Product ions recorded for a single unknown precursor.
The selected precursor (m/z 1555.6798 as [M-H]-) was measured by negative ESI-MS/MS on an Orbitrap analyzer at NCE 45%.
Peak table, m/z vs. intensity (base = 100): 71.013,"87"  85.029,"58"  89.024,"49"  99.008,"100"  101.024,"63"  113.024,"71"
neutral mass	1556.6882
precursor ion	C71H111O37-
fragments	113.024 C5H5O3-, 99.008 C4H3O3-, 71.013 C3H3O2-
diagnostic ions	113.024 = hexuronic-acid or hexose ring fragment
formula	C71H112O37
rdbe	16
class	Prenol lipids / Terpene glycosides
np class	Terpenoids; Triterpenoids
groups	carboxylic acid; ester; aldehyde; alcohol; glycoside
smiles	CC1OC(OC2C(C)OC(OC(=O)C34CCC(C)(C)CC3C3=CCC5C6(C)CCC(OC7OC(C(=O)O)C(O)C(O)C7OC7OC(CO)C(O)C(O)C7O)C(C)(C=O)C6CCC5(C)C3(C)CC4O)C(OC3OC(C)C(OC4OCC(O)C(OC5OC(CO)C(O)C(O)C5O)C4O)C(O)C3O)C2O)C(O)C(O)C1O
